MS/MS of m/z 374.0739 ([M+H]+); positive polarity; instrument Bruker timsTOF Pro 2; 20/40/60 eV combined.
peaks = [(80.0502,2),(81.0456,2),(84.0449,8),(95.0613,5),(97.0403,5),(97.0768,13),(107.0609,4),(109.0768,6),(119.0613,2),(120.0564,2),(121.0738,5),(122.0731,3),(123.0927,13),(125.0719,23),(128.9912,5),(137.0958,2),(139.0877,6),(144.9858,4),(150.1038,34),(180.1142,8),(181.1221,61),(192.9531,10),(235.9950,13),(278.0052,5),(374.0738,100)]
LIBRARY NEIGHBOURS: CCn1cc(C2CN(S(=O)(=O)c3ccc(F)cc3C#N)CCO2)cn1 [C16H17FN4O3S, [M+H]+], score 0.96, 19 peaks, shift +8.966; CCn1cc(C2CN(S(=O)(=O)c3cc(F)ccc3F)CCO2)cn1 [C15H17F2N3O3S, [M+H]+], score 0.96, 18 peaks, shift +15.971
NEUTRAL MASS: 373.0663
FORMULA: C15H17ClFN3O3S
FRAGMENTS: 278.0052 C10H10ClFNO3S+, 235.9950 C8H8ClFNO2S+, 192.9531 C6H3ClFO2S+, 97.0768 C5H9N2+, 84.0449 C4H6NO+
NAME: 4-(2-chloro-6-fluorobenzenesulfonyl)-2-(1-ethyl-1H-pyrazol-4-yl)morpholine
SMILES: CCn1cc(C2CN(S(=O)(=O)c3c(F)cccc3Cl)CCO2)cn1
